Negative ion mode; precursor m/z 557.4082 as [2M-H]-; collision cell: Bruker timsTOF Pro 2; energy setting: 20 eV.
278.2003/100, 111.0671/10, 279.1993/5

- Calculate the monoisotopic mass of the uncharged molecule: 279.2059
- What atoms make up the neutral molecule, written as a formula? C14H25N5O
- Functional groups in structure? urea
- Inferred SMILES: CC(CCC1CCCC1)NC(=O)NC(C)c1nc[nH]n1
